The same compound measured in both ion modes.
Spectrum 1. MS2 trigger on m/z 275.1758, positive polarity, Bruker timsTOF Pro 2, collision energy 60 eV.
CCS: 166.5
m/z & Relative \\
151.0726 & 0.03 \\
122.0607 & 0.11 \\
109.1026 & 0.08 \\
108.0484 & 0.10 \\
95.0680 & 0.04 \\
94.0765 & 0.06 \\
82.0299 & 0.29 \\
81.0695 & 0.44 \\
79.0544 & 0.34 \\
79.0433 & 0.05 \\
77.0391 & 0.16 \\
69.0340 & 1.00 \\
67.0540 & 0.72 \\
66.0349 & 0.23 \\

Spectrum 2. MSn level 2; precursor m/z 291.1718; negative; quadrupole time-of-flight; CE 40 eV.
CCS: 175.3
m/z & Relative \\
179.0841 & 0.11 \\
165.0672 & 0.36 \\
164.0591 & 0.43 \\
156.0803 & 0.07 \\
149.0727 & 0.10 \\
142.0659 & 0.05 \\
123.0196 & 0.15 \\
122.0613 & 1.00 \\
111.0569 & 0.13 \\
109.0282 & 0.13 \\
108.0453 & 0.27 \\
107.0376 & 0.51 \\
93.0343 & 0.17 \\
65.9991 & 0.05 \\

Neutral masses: 292.1791 from 275.1758 as [M+H-H2O]+; 292.1791 from 291.1718 as [M-H]-.
Question: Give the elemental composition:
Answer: C16H24N2O3
Question: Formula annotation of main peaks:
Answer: from the [M-H]- precursor, 165.0672 C8H9N2O2-; 164.0591 C8H8N2O2-; 122.0613 C7H8NO-; 108.0453 C6H6NO-; 107.0376 C6H5NO-
Question: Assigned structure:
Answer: Cc1noc(C2CC2)c1C(=O)NCC(O)C1CCCCC1
